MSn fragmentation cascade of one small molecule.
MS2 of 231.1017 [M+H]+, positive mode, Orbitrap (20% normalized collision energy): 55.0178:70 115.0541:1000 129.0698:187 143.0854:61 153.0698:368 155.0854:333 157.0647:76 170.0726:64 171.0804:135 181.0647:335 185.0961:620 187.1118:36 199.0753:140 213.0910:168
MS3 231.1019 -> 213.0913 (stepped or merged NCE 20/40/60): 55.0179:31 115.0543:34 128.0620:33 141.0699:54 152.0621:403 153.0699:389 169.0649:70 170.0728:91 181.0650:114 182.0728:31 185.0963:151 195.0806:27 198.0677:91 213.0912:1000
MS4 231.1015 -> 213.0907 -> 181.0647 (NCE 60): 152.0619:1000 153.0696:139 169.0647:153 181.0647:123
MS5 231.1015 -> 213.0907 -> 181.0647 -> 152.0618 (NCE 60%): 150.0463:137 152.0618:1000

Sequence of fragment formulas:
C14H15O3+ -(H2O)-> C14H13O2+ -(CH4O)-> C13H9O+ -(CHO)-> C12H8+
Question: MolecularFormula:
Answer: C14H14O3
Question: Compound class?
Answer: Phenylpropanoids and polyketides / Kavalactones
Question: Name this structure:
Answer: Kawain
Question: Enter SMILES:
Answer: COC1=CC(=O)OC(C=Cc2ccccc2)C1
Question: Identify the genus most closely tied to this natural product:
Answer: Piper
